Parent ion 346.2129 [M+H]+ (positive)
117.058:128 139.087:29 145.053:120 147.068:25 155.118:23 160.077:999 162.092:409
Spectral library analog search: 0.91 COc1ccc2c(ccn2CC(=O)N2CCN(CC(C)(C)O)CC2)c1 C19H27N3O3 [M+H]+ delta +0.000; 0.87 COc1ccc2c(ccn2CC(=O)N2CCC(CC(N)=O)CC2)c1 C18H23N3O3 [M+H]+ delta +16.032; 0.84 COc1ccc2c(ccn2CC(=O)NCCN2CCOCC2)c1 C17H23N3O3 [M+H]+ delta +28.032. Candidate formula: C19H27N3O3. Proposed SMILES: CCC(O)CN1CCN(C(=O)Cn2ccc3cc(OC)ccc32)CC1. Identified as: 1-[4-(2-hydroxybutyl)piperazin-1-yl]-2-(5-methoxy-1H-indol-1-yl)ethan-1-one. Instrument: Bruker timsTOF Pro 2. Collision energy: 40 eV. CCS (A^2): 178.4.
